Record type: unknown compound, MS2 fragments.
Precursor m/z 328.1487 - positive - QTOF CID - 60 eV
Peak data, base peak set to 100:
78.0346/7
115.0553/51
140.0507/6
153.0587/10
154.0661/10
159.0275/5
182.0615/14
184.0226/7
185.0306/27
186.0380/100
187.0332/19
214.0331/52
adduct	[M+H]+
formula	C18H21N3OS
rdbe	10
smiles	c1ccc(Sc2ncccc2C(=O)N2CCCN(C)CC2)cc1
